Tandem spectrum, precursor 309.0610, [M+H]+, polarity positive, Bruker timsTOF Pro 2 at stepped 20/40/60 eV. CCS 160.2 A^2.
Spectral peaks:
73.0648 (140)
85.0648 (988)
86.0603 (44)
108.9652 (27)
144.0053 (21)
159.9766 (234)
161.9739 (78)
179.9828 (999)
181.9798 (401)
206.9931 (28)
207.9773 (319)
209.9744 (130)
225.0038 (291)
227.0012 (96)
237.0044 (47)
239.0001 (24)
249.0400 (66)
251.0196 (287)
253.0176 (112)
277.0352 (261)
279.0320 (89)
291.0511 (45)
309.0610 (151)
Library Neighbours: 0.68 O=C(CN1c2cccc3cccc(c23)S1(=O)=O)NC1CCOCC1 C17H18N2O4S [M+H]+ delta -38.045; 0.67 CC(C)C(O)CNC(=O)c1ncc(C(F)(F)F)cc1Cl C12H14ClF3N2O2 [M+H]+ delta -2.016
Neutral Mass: 308.0539
Candidate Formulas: C12H12ClF3N2O2 (-0.7 ppm), C8H13FN6O2S2 (+3.8 ppm), C18H7F3N2 (-7.8 ppm); 72 CHNOPSFCl formulas within 10 ppm
Formula: C12H12ClF3N2O2
Fragments: 277.0352 C11H9ClF3N2O+, 251.0196 C9H7ClF3N2O+, 249.0400 C10H9ClF3N2+, 225.0038 C7H5ClF3N2O+, 207.9773 C7H2ClF3NO+, 179.9828 C6H2ClF3N+, 85.0648 C5H9O+, 73.0648 C4H9O+
Groups: amide, methoxy, pyridine, trifluoromethyl, aryl chloride
Name: rac-3-chloro-N-[(1R,2S)-2-methoxy-2-methylcyclopropyl]-5-(trifluoromethyl)pyridine-2-carboxamide
Smiles: COC1(C)CC1NC(=O)c1ncc(C(F)(F)F)cc1Cl
